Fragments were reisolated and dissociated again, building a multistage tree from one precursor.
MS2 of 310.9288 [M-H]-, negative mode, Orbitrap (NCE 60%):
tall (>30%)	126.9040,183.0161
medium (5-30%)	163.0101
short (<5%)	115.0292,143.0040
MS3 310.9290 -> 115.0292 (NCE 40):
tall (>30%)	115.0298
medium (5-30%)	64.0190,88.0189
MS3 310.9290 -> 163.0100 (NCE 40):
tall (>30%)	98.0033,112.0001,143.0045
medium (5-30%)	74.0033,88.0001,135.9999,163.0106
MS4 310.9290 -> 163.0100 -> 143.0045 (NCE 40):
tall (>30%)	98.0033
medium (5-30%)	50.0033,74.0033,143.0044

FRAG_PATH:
C8H3F3IN2- -(CF3I)-> C7H3N2-
formula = C8H4F3IN2
smiles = FC(F)(F)c1ccc2c(I)[nH]nc2c1
